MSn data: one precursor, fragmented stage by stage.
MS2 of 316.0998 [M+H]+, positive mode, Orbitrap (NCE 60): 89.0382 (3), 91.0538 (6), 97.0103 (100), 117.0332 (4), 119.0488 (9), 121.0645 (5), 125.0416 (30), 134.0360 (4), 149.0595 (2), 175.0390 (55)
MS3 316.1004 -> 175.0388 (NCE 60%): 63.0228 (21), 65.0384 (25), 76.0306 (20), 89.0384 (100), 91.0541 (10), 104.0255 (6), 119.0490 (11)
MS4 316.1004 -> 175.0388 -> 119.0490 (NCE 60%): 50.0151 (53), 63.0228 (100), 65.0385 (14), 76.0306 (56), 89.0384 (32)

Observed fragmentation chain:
C17H18NO3S+ -(C7H11NS)-> C10H7O3+ -(C2O2)-> C8H7O+
Anyone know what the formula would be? C17H17NO3S. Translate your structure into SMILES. COc1cccc2cc(C(=O)NC(C)Cc3cccs3)oc12.
